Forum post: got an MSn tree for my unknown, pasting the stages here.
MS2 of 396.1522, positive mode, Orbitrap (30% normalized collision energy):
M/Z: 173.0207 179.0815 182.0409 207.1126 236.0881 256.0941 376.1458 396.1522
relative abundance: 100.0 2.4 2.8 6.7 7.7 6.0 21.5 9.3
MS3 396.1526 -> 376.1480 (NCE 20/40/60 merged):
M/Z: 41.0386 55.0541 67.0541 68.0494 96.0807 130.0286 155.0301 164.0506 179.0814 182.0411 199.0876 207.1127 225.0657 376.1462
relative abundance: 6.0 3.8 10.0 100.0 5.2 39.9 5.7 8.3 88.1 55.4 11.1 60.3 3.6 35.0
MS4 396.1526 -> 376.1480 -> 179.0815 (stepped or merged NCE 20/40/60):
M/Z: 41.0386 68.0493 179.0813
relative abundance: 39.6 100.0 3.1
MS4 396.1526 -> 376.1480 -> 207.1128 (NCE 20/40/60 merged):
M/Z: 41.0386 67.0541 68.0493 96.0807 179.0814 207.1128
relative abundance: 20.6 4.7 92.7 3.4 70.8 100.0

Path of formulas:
C19H21F3N3O3+ -(FH)-> C19H20F2N3O3+ -(C10H9F2NO)-> C9H11N2O2+
C19H21F3N3O3+ -(FH)-> C19H20F2N3O3+ -(C8H5F2NO)-> C11H15N2O2+
adduct	[M+H]+
formula	C19H20F3N3O3
smiles	c1(C(=O)N2CCC(N3CC(=O)N(C4CC4)C3=O)CC2)ccccc1C(F)(F)F
